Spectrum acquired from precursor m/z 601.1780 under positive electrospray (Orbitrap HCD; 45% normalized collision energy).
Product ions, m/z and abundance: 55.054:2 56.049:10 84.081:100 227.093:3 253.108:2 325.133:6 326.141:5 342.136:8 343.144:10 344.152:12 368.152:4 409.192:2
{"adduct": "[M+H]+", "precursor_ion": "C31H30ClN6O3S+", "formula": "C31H29ClN6O3S", "class": "Organoheterocyclic compounds > Diazines > Pyrimidines and pyrimidine derivatives", "smiles": "Cc1ccc2c(NS(=O)(=O)c3ccccc3Cl)cccc2c1Oc1ncccc1-c1ccnc(NC2CCCNC2)n1", "name": "Kira8"}
